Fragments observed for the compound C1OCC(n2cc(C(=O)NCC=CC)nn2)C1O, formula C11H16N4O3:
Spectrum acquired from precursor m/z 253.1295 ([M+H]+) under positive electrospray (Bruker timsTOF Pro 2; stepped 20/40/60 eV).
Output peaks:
199.083 / 100.0% (C7H11N4O3+), 196.099 / 6.6%, 182.057 / 38.5% (C7H8N3O3+), 181.098 / 8.2%, 171.077 / 11.5%, 156.065 / 12.3%, 154.050 / 19.7%, 139.087 / 14.2%, 124.078 / 6.2%, 113.046 / 6.6% (C3H5N4O+), 110.061 / 6.7%, 108.046 / 8.7%, 87.044 / 42.2% (C4H7O2+), 85.040 / 20.1%, 82.030 / 7.9% (C4H4NO+), 69.034 / 17.0% (C4H5O+).
